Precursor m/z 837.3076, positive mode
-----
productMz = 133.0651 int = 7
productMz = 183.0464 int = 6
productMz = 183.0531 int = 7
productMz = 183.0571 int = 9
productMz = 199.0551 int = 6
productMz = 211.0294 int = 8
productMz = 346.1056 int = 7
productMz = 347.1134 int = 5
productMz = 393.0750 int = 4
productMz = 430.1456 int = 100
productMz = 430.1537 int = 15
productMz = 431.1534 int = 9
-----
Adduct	[2M+Na]+
Formula	C21H21N5O4
Rdbe	14
Smiles	Cc1nc(C2(NC(=O)c3cc(-c4ccco4)nc4onc(C)c34)CCCCC2)no1
Instrument	Bruker timsTOF Pro 2
Collision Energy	60 eV
Ccs	278.3
